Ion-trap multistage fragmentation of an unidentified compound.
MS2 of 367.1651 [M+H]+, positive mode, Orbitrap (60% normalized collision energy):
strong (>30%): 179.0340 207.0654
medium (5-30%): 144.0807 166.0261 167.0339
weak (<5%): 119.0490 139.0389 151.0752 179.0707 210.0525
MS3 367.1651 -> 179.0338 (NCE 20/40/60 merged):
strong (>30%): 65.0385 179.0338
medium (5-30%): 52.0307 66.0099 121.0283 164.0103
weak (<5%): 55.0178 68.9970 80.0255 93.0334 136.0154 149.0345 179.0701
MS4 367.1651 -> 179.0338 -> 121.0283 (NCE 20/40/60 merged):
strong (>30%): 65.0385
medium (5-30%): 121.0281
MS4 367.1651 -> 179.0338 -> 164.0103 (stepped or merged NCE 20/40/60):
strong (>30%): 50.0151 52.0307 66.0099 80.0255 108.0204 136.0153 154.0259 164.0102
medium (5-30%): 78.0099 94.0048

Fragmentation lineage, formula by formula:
C21H23N2O4+ -(C12H16N2)-> C9H7O4+ -(C2H2O2)-> C7H5O2+
C21H23N2O4+ -(C12H16N2)-> C9H7O4+ -(CH3)-> C8H4O4+
{"formula": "C21H22N2O4", "class": "Organoheterocyclic compounds / Indoles and derivatives", "smiles": "COc1cc2c(cc1C(=O)NCCc1c[nH]c3ccccc13)OCCCO2"}
